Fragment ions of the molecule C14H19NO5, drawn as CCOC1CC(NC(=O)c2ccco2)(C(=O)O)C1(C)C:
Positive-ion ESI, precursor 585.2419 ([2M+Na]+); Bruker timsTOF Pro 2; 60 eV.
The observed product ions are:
strong (>30%): 146.096 [C10H12N+] 164.107 [C10H14NO+] 192.100 [C9H15NNaO2+]
medium (5-30%): 135.007 [C7H3O3+] 182.119 [C10H16NO2+] 258.111 [C13H17NNaO3+]
